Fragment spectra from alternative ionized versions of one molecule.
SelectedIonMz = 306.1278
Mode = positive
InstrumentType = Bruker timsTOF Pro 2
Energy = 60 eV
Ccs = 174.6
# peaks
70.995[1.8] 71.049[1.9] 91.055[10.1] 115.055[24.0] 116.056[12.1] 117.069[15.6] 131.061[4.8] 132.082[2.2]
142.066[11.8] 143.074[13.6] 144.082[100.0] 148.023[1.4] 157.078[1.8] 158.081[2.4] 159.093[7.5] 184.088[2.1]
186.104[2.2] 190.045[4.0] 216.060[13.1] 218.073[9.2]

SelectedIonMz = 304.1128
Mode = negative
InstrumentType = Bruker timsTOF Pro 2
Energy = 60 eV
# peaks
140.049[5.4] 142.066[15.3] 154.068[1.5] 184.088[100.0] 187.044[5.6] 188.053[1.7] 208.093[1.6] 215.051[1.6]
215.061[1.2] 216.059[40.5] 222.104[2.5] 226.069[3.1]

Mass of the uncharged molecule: 305.1205 from 306.1278 as [M+H]+; 305.1201 from 304.1128 as [M-H]-.
formula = C15H19N3O2S
fragments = from the [M-H]- precursor, 216.059 C11H10N3S-, 184.088 C11H10N3-
name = 1-{[5-(2,3-dihydro-1H-inden-5-yl)-1H-1,2,4-triazol-3-yl]sulfanyl}-3-methoxypropan-2-ol
smiles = COCC(O)CSc1n[nH]c(-c2ccc3c(c2)CCC3)n1
